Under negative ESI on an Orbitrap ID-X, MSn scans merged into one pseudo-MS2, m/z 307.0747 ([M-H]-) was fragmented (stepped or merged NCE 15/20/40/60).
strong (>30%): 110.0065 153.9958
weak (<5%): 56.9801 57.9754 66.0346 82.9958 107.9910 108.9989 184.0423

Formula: C14H16N2O4S
Smiles: CCCCN1C(=O)CC(Sc2ncccc2C(=O)O)C1=O
